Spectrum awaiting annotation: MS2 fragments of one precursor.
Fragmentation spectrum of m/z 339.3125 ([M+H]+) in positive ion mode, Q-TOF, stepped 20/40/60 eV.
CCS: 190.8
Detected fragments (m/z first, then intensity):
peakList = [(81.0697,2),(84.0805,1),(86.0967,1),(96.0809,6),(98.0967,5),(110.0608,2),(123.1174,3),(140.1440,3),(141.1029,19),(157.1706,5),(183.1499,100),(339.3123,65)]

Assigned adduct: [M+H]+. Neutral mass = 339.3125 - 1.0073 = 338.3052 Da.
2 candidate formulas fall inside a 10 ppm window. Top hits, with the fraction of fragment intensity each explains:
C19H38N4O +2.0 ppm, 98%
C12H35FN10 +6.5 ppm, 4%
Note: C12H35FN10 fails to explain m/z 141.1029, but C19H38N4O accounts for it as C7H13N2O+.
C19H38N4O is favoured by the fragmentation data (+2.0 ppm; RDBE 3).
Consistent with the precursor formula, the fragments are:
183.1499 C10H19N2O+, loss of C9H20N2
157.1706 C9H21N2+, loss of C10H18N2O
141.1029 C7H13N2O+, loss of C12H26N2
98.0967 C6H12N+, loss of C13H27N3O
96.0809 C6H10N+, loss of C13H29N3O
Fragmentation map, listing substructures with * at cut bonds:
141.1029 *C(=O)NCC1CCCN(*)C1
96.0809 *CC1CCCN(*)C1
In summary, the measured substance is CC(C)N1CCCC(CNC(=O)NC2CC(C)(C)NC(C)(C)C2)C1, of composition C19H38N4O.
